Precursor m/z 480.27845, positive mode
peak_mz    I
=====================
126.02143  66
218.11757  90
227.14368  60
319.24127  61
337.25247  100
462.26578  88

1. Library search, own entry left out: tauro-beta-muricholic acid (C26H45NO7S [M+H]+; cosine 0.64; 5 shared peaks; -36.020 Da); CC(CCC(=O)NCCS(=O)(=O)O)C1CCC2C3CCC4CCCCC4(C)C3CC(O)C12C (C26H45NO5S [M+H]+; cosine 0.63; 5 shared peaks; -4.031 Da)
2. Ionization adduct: [M+H-2H2O]+
3. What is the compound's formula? C26H45NO7S
4. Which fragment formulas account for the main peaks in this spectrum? 462.26578 C26H40NO4S+; 337.25247 C24H33O+; 227.14368 C16H19O+; 126.02143 C2H8NO3S+
5. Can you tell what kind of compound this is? Lipids and lipid-like molecules > Steroids and steroid derivatives
6. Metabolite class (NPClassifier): Terpenoids > Steroids > Cholane steroids
7. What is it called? Taurocholic acid
8. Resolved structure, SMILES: CC(CCC(=O)NCCS(=O)(=O)O)C1CCC2C3C(O)CC4CC(O)CCC4(C)C3CC(O)C12C
9. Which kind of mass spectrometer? Orbitrap ID-X
10. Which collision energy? NCE 30%
